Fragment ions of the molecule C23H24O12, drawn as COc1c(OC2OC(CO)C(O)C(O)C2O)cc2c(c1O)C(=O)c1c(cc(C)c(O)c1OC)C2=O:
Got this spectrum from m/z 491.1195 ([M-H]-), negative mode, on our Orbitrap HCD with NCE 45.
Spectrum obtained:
- over 30%: 313.035	476.095
- 5 to 30%: 285.040	298.011	461.072	299.019	314.043	270.016	329.066	283.060
- up to 5%: 433.077	282.053	315.050	271.024	310.048	299.056
